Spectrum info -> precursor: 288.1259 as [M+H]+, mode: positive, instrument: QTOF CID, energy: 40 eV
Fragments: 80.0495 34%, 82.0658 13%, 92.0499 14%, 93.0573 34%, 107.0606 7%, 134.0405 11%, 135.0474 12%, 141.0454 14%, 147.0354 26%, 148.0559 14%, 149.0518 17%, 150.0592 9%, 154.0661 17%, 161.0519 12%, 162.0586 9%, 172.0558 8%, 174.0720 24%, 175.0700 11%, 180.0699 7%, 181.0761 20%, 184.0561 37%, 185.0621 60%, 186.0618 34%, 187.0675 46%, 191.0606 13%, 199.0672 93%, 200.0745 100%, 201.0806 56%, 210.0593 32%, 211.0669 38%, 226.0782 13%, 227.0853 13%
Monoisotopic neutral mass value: 287.1182. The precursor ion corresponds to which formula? C14H15FN5O+. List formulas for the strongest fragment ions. 200.0745 C12H9FN2+; 199.0672 C12H8FN2+; 187.0675 C11H8FN2+; 181.0761 C12H9N2+; 174.0720 C11H9FN+; 149.0518 C8H6FN2+; 147.0354 C8H4FN2+; 80.0495 C5H6N+. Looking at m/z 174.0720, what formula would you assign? C11H9FN+. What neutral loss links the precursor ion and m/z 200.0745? C2H6N3O. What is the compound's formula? C14H14FN5O. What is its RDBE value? 10. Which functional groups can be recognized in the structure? methoxy; aniline nitrogen; nitrile; benzene ring; pyrrolidine; aryl fluoride. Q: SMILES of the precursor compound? COC1CN(c2cccc(F)c2C#N)CC1c1c[nH]nn1. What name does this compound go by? 2-fluoro-6-[(3S,4S)-3-methoxy-4-(1H-1,2,3-triazol-4-yl)pyrrolidin-1-yl]benzonitrile.
